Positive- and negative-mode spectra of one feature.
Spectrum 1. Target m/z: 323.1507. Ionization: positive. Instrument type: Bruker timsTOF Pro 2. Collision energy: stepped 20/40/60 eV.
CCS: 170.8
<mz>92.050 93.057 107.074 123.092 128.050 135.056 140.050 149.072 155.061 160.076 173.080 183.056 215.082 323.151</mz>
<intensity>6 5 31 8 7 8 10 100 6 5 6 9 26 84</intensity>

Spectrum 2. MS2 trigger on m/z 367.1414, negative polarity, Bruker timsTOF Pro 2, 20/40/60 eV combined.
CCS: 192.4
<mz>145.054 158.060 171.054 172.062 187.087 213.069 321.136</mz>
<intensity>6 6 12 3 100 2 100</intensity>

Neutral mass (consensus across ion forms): 322.1434 from 323.1507 as [M+H]+; 322.1432 from 367.1414 as [M+HCOO]-
Anyone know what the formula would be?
C18H18N4O2
What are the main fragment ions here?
from the [M+H]+ precursor, 215.082 C12H11N2O2+; 183.056 C11H7N2O+; 149.072 C8H9N2O+; 140.050 C10H6N+; 135.056 C7H7N2O+
Assigned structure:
COc1cc(CNC(=O)NCc2cccnc2)c2ccccc2n1
